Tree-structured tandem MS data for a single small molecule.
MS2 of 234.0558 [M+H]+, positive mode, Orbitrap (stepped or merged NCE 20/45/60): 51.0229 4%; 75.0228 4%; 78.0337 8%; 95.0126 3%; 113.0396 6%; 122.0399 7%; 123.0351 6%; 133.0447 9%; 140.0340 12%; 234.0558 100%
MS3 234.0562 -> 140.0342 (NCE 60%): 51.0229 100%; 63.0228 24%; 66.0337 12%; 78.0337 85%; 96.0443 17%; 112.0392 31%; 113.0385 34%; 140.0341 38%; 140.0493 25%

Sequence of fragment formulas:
C12H9FNO3+ -(C6H3F)-> C6H6NO3+
From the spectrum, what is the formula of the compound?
C12H8FNO3
Suggested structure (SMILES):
O=C(O)c1ccc(=O)n(-c2ccc(F)cc2)c1
